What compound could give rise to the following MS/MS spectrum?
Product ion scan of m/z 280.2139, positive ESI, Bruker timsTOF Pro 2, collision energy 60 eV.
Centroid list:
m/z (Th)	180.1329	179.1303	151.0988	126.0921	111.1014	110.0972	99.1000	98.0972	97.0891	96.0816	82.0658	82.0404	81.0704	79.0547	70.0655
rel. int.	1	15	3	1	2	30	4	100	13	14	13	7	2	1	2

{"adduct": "[M+H]+", "formula": "C14H25N5O", "smiles": "CC1(C(N)=O)CCCCN1Cc1ncnn1C(C)(C)C"}
